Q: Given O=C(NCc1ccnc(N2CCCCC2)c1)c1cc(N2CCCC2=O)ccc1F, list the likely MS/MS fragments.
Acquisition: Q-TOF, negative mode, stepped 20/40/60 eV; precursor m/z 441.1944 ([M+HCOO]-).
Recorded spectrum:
```
158.0610 <36>
178.0668 <45>
216.1128 <6>
216.1168 <5>
395.1887 <100>
396.1875 <7>
```
